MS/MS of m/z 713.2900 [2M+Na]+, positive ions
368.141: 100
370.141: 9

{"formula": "C18H23N3O2S", "instrument": "Bruker timsTOF Pro 2", "collision_energy": "20 eV", "ccs": "260.0"}
